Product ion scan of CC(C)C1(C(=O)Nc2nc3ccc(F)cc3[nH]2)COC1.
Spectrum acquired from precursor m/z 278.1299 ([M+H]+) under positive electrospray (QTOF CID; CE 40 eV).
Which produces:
-----
164.0623(100) C8H7FN3+
178.0416(68) C8H5FN3O+
136.0437(14) C7H5FN2+
150.0468(13) C7H5FN3+
137.0513(12) C7H6FN2+
152.0623(6) C7H7FN3+
110.0409(3)
147.0361(3)
108.0249(2)
-----
Collision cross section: 168.1
